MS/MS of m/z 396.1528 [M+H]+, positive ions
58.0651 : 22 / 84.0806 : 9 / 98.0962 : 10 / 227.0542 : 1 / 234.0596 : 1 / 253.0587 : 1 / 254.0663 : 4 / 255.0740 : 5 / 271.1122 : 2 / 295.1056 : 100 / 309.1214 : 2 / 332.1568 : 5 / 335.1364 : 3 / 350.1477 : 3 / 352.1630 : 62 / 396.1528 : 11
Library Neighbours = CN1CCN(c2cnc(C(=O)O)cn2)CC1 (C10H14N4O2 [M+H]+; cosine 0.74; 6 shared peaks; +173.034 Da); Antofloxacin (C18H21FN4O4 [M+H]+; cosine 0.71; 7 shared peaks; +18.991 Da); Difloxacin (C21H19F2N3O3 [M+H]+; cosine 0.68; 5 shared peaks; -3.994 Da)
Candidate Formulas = C17H22F5N3S (+0.2 ppm), C19H20F3N3O3 (-0.4 ppm), C15H24F6NO2P (+1.6 ppm), C15H22N7O4P (-4.0 ppm), C12H26FNO12 (+4.1 ppm); 66 CHNOPSFCl formulas within 5 ppm
Formula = C19H20F3N3O3
Fragments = 352.1630 C18H21F3N3O+; 295.1056 C15H14F3N2O+; 98.0962 C6H12N+; 84.0806 C5H10N+; 58.0651 C3H8N+
Class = Quinoline carboxylic acids
Smiles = CC1CN(c2c(F)c(F)c3c(=O)c(C(=O)O)cn(C4CC4)c3c2F)CC(C)N1
Name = Orbifloxacin
Instrument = Orbitrap ID-X
Collision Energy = NCE 30
